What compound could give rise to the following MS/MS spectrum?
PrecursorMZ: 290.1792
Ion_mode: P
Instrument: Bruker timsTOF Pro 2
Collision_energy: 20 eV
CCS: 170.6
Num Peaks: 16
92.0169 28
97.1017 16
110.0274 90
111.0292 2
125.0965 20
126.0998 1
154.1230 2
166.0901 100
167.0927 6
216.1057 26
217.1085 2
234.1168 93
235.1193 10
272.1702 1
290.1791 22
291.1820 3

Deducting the [M+H]+ adduct from the precursor gives 290.1792 - 1.0073 = 289.1719 Da.
Accurate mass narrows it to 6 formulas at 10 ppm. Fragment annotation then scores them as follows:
C14H25ClFN3 -0.6 ppm, 4%
C12H21F2N5O +1.8 ppm, 87%
C14H27NO3S +2.6 ppm, 94%
C15H20FN5 +5.7 ppm, 4%
C12H24FN5S -6.0 ppm, 4%
Of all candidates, C14H27NO3S explains the product ions best (+2.6 ppm, RDBE 2).
Here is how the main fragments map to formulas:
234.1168 C10H20NO3S+, loss of butene (C4H8)
216.1057 C10H18NO2S+, loss of C4H10O
166.0901 C6H16NO2S+, loss of C8H12O
125.0965 C8H13O+, loss of C6H15NO2S
110.0274 C2H8NO2S+, loss of C12H20O
97.1017 C7H13+, loss of C7H15NO3S
92.0169 C2H6NOS+, loss of C12H22O2
Best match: CC(C)(C)S(=O)(=O)CCNC(=O)CC1CCCCC1 [C14H27NO3S]
